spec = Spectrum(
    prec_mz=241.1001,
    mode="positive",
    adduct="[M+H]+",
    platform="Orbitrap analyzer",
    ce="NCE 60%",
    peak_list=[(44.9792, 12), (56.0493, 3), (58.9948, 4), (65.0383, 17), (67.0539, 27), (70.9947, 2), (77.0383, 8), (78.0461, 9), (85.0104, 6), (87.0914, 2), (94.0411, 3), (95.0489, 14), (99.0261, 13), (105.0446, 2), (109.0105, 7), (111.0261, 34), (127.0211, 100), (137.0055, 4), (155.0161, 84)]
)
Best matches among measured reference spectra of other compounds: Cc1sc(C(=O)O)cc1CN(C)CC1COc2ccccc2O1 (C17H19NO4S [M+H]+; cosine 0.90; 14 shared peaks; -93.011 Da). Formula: C11H16N2O2S. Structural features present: carboxylic acid; secondary amine; tertiary amine; piperazine; thiophene. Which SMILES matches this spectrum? Cc1cc(C(=O)O)sc1CN1CCNCC1.
